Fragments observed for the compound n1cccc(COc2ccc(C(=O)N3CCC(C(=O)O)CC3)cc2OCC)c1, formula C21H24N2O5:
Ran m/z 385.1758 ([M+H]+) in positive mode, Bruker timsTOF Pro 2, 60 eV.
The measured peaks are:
65.039 7
92.050 100
93.057 99
144.081 3
149.024 13
163.039 4
172.075 4
